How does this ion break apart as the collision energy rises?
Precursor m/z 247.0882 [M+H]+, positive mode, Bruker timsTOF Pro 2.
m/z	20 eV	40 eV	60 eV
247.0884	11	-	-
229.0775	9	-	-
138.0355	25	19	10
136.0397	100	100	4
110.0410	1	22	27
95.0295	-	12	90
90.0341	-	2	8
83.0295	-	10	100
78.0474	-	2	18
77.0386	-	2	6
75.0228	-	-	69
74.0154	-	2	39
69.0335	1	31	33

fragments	138.0355 C7H5FNO+; 136.0397 C7H6NO2+; 110.0410 C6H5FN+; 95.0295 C6H4F+; 75.0228 C6H3+; 74.0154 C6H2+
formula	C13H11FN2O2
smiles	O=C(Nc1cccc(F)c1)c1cc(C2CC2)on1
